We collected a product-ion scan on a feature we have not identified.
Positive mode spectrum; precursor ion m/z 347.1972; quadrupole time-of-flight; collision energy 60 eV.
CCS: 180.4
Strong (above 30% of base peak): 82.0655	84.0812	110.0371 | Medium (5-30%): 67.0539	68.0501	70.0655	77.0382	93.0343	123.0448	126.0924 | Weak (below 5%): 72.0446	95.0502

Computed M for [M+H]+: 347.1972 - 1.0073 = 346.1899
Elemental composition C19H26N2O4 (+1.9 ppm, RDBE 8), picked from 38 formulas within 10 ppm.
Here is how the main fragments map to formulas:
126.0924 C7H12NO+, loss of C12H15NO3
123.0448 C7H7O2+, loss of C12H20N2O2
110.0371 C6H6O2+, loss of C13H21N2O2
93.0343 C6H5O+, loss of C13H22N2O3
84.0812 C5H10N+, loss of C14H17NO4; tetrahydropyridinium (piperidine type)
82.0655 C5H8N+, loss of C14H19NO4
70.0655 C4H8N+, loss of C15H19NO4
68.0501 C4H6N+, loss of C15H21NO4
67.0539 C5H7+, loss of C14H20N2O4
Substructures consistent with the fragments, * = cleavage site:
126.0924 *C1CCN(C(C)=O)CC1
110.0371 *Oc1ccc(O*)cc1
84.0812 *C1CCN(*)CC1
82.0655 *C1CCN(*)CC1
The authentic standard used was N-(1-acetylpiperidin-4-yl)-2-[4-(cyclopropylmethoxy)phenoxy]acetamide, C19H26N2O4, SMILES CC(=O)N1CCC(NC(=O)COc2ccc(OCC3CC3)cc2)CC1.
